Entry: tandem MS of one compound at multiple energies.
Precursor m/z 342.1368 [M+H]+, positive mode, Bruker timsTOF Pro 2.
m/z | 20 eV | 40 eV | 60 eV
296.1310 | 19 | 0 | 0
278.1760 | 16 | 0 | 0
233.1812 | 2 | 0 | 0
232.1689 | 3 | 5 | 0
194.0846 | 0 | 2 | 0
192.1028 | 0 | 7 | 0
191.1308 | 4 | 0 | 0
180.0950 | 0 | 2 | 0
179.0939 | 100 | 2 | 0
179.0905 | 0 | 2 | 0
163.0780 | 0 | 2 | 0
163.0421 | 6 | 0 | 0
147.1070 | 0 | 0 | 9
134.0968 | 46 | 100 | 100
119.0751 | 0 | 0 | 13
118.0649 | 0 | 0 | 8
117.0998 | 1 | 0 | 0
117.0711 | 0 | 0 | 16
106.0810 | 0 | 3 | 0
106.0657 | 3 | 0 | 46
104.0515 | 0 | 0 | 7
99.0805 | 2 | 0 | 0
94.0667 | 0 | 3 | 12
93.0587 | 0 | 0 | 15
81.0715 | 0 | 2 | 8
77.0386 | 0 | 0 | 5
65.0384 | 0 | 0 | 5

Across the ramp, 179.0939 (C10H13NO2+) is the base peak at the low end and 134.0968 (C9H12N+) at the high end.
Molecular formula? C16H23NO5S
Can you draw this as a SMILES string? CC(C)(C(=O)O)c1ccc(NS(=O)(=O)CC2CCCCO2)cc1
